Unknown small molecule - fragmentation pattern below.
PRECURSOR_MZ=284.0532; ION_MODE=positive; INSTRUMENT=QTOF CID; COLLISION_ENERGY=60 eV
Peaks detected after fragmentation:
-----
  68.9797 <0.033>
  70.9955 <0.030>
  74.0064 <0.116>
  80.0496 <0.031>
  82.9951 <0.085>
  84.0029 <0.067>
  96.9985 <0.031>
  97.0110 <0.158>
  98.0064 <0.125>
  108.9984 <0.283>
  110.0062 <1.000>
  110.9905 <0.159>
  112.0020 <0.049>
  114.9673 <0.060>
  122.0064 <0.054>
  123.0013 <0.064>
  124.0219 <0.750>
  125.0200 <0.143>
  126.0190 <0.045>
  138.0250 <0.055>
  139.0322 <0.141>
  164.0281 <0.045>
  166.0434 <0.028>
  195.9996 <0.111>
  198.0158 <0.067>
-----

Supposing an [M+H]+ ion, M works out to 284.0532 - 1.0073 = 283.0459 Da.
45 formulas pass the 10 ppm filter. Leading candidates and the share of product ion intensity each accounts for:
C6H8F3N7OS -1.4 ppm, 92%
C11H13N3O2S2 +3.6 ppm, 97%
C8H11F2N3O4S +7.4 ppm, 96%
Result: C11H13N3O2S2 (+3.6 ppm, RDBE 7). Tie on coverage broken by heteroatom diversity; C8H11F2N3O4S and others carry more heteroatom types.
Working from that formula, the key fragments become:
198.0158 C7H8N3S2+, loss of C4H6O2
195.9996 C7H6N3S2+, loss of C4H8O2
164.0281 C7H6N3S+, loss of C4H8O2S
123.0013 C5H3N2S+, loss of C6H11NO2S
84.0029 C4H4S+, loss of C7H10N3O2S
82.9951 C4H3S+, loss of C7H11N3O2S
68.9797 C3HS+, loss of C8H13N3O2S
Fragment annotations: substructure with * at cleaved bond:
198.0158 *Sc1nnc(-c2cccs2)n1C
195.9996 *Sc1nnc(-c2cccs2)n1C
164.0281 *c1nnc(-c2cccs2)n1C
84.0029 *c1cccs1
Pretty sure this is methyl 2-{[4-methyl-5-(thiophen-2-yl)-4H-1,2,4-triazol-3-yl]sulfanyl}propanoate, C11H13N3O2S2, SMILES COC(=O)C(C)Sc1nnc(-c2cccs2)n1C.
